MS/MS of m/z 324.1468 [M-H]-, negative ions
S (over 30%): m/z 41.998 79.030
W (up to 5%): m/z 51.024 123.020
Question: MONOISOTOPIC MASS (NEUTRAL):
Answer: 325.1539
Question: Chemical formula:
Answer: C17H19N5O2
Question: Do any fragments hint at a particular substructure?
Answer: 41.998 = cyanate
Question: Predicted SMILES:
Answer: c1c(C(N)=O)ccc(N2CCCCC2)c1NC(=O)c1ccnnc1
Question: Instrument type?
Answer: Orbitrap ID-X
Question: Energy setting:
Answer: 60% (normalized)
